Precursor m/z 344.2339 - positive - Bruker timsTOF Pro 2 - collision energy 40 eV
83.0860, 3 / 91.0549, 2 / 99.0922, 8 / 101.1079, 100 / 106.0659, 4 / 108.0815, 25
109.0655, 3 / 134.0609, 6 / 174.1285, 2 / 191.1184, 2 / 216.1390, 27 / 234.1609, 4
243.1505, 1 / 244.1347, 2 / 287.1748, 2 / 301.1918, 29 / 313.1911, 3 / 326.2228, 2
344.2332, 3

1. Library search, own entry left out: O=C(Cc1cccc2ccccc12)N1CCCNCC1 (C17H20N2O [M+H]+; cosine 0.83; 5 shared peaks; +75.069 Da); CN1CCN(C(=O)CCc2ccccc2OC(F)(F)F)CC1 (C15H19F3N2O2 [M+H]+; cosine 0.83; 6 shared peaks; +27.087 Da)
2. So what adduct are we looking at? [M+H]+
3. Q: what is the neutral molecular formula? C20H29N3O2
4. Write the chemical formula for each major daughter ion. 301.1918 C18H25N2O2+, 234.1609 C13H20N3O+, 216.1390 C14H18NO+, 134.0609 C8H8NO+, 108.0815 C7H10N+, 106.0659 C7H8N+, 101.1079 C5H13N2+, 99.0922 C5H11N2+
5. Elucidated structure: c1(CC(=O)N2CCN(C)CC2)cccc(NC(=O)CC2CCCC2)c1
